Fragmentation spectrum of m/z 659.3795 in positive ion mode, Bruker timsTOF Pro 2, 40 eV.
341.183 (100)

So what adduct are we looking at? [2M+Na]+
Which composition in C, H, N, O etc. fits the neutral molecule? C18H26N2O3
